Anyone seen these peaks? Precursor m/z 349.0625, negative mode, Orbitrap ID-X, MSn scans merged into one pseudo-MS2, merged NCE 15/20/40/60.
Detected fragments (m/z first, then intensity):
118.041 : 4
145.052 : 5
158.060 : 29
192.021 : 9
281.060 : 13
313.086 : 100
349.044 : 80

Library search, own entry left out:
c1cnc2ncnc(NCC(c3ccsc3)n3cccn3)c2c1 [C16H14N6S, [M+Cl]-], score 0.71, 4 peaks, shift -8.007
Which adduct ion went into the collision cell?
[M+Cl]-
Computed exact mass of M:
314.0934
Which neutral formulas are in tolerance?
C12H20ClFO6 (-0.5 ppm), C8H19ClN6O3S (+1.0 ppm), C16H15ClN4O (-1.1 ppm), C13H24ClFOS2 (-3.2 ppm), C12H21F2O3PS (+4.4 ppm); 31 CHNOPSFCl formulas within 5 ppm
MolecularFormula:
C16H15ClN4O
Q: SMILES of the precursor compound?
COC(CNc1ncnc2ncccc12)c1ccccc1Cl
